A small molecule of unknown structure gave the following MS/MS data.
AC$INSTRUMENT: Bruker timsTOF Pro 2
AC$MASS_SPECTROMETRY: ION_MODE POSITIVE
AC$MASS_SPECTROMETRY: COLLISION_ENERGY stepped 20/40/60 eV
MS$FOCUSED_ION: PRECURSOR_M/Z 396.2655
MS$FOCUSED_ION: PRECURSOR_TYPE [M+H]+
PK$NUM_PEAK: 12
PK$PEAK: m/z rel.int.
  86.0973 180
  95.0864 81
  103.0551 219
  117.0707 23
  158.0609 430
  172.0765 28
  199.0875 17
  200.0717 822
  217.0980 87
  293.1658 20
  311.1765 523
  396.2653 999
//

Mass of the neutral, [M+H]+ basis: 396.2655 - 1.0073 = 395.2582 Da
Mass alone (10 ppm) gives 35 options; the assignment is C24H33N3O2, error +2.4 ppm, RDBE 10.
Taking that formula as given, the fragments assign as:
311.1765 C19H23N2O2+, loss of piperidine (C5H11N)
217.0980 C12H13N2O2+, loss of C12H21N
200.0717 C12H10NO2+, loss of C12H24N2
158.0609 C10H8NO+, loss of C14H26N2O
95.0864 C7H11+, loss of C17H23N3O2
86.0973 C5H12N+, loss of C19H22N2O2
Suggested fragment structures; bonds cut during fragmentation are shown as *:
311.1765 *C1(CNC(=O)CCc2ncc(-c3ccccc3)o2)CCCCC1
217.0980 *NC(=O)CCc1ncc(-c2ccccc2)o1
200.0717 *C(=O)CCc1ncc(-c2ccccc2)o1
158.0609 *Cc1ncc(-c2ccccc2)o1
The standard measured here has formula C24H33N3O2 and structure O=C(CCc1ncc(-c2ccccc2)o1)NCC1(N2CCCCC2)CCCCC1.
